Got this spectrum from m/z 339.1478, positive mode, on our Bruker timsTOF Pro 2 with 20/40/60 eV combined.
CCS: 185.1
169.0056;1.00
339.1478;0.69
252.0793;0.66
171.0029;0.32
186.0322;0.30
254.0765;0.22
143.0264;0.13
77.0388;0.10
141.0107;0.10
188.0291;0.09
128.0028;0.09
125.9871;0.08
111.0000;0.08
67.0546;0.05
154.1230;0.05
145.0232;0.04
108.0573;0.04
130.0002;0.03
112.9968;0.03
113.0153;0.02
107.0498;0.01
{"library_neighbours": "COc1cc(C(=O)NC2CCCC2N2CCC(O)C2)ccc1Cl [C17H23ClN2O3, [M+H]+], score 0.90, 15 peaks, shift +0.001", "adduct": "[M+H]+", "neutral_mass": "338.1397", "candidate_formulas": "C13H24F2N4S2 (-1.5 ppm), C15H22N4O3S (-2.2 ppm), C17H23ClN2O3 (+2.4 ppm); 54 CHNOPSFCl formulas within 10 ppm", "formula": "C17H23ClN2O3", "fragments": "252.0793 C13H15ClNO2+; 186.0322 C8H9ClNO2+; 169.0056 C8H6ClO2+", "smiles": "COc1ccc(C(=O)NC2CCCC2N2CCC(O)C2)cc1Cl"}
